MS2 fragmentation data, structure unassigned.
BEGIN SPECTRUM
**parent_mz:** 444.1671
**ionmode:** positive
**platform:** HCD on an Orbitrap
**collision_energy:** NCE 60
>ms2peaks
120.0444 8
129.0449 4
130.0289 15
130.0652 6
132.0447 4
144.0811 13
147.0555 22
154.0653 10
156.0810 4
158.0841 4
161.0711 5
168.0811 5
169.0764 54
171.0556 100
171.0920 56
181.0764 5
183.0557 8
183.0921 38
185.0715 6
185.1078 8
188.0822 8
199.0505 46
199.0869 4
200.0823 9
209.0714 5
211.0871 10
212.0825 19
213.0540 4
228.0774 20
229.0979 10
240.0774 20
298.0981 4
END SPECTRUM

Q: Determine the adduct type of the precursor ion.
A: [M+H]+
Q: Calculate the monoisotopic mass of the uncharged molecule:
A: 443.1594
Q: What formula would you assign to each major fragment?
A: 199.0505 C11H7N2O2+; 183.0921 C12H11N2+; 171.0920 C11H11N2+; 171.0556 C10H7N2O+; 169.0764 C11H9N2+
Q: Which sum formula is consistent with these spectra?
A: C24H21N5O4
Q: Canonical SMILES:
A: CC1NC2N(C1=O)c1ccccc1C21CC2C(=O)N(C)C(O1)c1nc3ccccc3c(=O)n12
Q: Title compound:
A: Cottoquinazoline F
Q: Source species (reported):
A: Aspergillus fischeri
